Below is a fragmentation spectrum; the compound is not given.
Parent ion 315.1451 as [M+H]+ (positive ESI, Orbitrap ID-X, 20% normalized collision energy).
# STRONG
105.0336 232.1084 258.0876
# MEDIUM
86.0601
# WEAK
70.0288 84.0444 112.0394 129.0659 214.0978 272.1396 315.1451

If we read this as [M+H]+, the neutral should be 315.1451 - 1.0073 = 314.1378 Da.
Candidates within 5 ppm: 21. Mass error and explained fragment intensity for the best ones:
C16H18N4O3 -0.2 ppm, 100%
C9H18N10OS -2.4 ppm, 97%
C11H19ClN8O +2.5 ppm, 98%
C11H19ClN8O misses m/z 112.0394; C16H18N4O3 gets it as C5H6NO2+.
The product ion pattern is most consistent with C16H18N4O3 (mass error -0.2 ppm, RDBE 10).
Product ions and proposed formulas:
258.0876 C13H12N3O3+, loss of C3H7N
232.1084 C12H14N3O2+, loss of C4H5NO
86.0601 C4H8NO+, loss of C12H11N3O2
Output: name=N-cyclopropyl-2-(5-phenyl-1,2,4-oxadiazol-3-yl)morpholine-4-carboxamide; formula=C16H18N4O3; smiles=O=C(NC1CC1)N1CCOC(c2noc(-c3ccccc3)n2)C1
